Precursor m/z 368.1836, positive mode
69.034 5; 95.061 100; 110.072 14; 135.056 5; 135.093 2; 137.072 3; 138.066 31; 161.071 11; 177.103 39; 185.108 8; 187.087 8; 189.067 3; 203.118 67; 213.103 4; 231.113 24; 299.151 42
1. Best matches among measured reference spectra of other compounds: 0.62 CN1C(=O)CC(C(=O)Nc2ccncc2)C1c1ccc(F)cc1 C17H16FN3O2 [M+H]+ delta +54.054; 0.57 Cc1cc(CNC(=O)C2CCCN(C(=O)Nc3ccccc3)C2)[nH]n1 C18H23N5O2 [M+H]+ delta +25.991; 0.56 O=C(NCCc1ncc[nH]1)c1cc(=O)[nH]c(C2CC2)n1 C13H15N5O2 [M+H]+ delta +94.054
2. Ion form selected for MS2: [M+H]+
3. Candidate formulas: C18H21N7O2 (+1.8 ppm), C10H22F5N7O2 (+2.2 ppm), C23H23F2NO (+4.2 ppm), C13H27FN5O4P (-5.8 ppm), C15H31ClN3O3P (-7.7 ppm); 55 CHNOPSFCl formulas within 10 ppm
4. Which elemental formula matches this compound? C18H21N7O2
5. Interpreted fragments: 299.151 C16H19N4O2+; 203.118 C12H15N2O+; 95.061 C5H7N2+
6. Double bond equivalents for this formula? 12
7. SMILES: CC(C(=O)Nc1cccc(NC(=O)CCCn2cncn2)c1)n1cccn1
8. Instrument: Bruker timsTOF Pro 2
9. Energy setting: 40 eV
10. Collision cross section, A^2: 183.1
